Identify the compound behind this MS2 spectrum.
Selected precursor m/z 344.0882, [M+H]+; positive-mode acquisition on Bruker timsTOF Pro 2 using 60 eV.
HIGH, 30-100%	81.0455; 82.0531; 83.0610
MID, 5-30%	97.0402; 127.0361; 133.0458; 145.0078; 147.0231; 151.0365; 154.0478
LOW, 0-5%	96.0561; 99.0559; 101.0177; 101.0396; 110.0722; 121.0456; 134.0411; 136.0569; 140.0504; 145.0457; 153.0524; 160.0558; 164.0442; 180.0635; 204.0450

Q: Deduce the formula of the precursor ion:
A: C14H16F2N3O3S+
Q: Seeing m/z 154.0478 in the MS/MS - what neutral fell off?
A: C6H10N2O3S
Q: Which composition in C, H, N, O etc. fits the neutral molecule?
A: C14H15F2N3O3S
Q: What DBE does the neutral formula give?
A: 8
Q: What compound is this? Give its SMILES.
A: Cn1nccc1S(=O)(=O)N1CC(O)CC1c1cc(F)ccc1F
